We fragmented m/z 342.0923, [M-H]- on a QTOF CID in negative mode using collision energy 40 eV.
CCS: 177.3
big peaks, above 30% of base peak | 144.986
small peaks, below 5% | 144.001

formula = C16H19ClFNO4
groups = amide; alcohol; benzene ring; aryl fluoride; aryl chloride
smiles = O=C(COc1ccc(Cl)c(F)c1)NC1CC(O)C12CCOCC2
